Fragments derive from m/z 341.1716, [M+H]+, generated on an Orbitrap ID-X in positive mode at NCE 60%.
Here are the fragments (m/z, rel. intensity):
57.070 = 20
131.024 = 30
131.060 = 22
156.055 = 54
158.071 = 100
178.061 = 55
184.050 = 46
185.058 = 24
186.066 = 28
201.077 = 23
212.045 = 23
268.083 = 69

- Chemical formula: C17H20N6O2
- Inferred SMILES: CCCCNC(=O)c1cnn(-c2cc(-c3nc(C)no3)ccn2)c1C
- Proposed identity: N-BUTYL-5-METHYL-1-[4-(3-METHYL-1,2,4-OXADIAZOL-5-YL)PYRIDIN-2-YL]-1H-PYRAZOLE-4-CARBOXAMIDE
